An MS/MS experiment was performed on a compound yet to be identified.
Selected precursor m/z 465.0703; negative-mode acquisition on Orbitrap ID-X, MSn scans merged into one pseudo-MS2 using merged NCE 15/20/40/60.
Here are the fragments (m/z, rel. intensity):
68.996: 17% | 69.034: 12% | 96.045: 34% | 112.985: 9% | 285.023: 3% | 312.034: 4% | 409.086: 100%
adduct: [M+Cl]-
formula: C21H17ClF2N4O2
smiles: C=CC(=O)N1CCN(c2ncnc3c(F)c(-c4c(O)cccc4F)c(Cl)cc23)CC1
